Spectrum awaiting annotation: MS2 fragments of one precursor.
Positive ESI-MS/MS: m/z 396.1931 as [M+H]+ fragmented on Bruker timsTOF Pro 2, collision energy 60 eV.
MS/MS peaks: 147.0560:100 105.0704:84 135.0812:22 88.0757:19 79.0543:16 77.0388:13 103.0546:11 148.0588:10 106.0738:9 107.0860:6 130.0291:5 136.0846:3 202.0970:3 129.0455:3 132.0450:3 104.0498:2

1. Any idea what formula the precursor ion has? C22H26N3O4+
2. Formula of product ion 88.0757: C4H10NO+
3. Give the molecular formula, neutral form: C22H25N3O4
4. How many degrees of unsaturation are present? 12
5. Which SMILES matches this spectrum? COCCN(Cc1nc2ccccc2c(=O)[nH]1)C(=O)Cc1cc(C)ccc1OC
